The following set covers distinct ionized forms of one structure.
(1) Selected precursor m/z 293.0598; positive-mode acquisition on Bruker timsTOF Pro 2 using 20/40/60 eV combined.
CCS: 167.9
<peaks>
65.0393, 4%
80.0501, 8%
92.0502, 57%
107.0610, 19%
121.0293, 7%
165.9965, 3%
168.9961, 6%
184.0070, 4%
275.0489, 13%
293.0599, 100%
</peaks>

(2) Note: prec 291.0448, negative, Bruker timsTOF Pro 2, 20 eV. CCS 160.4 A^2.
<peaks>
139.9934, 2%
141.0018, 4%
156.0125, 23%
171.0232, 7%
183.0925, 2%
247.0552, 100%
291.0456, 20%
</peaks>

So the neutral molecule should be 292.0525 from 293.0598 as [M+H]+, 292.0521 from 291.0448 as [M-H]-.
Q: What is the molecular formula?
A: C13H12N2O4S
Q: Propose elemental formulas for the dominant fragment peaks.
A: from the [M+H]+ precursor, 275.0489 C13H11N2O3S+; 121.0293 C7H5O2+; 107.0610 C6H7N2+; 92.0502 C6H6N+; 80.0501 C5H6N+
Q: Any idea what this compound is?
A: 4-{[(pyridin-2-yl)methyl]sulfamoyl}benzoic acid
Q: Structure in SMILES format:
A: O=C(O)c1ccc(S(=O)(=O)NCc2ccccn2)cc1
